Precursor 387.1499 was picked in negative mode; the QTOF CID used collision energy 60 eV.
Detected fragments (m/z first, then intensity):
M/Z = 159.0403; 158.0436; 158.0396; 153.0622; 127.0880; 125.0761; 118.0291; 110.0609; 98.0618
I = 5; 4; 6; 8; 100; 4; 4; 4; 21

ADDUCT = [M+HCOO]-
CANDIDATE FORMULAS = C12H21F3N4O4 (+0.6 ppm), C10H18N10O4 (+1.3 ppm), C15H20F2N4O3 (+3.9 ppm), C20H23ClN2O (+5.3 ppm), C16H32Cl2OS (-9.9 ppm); 55 CHNOPSFCl formulas within 10 ppm
FORMULA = C15H20F2N4O3
SMILES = O(CC(F)F)c1cc(CNC(=O)NC2C(=O)NCCC2C)ccn1
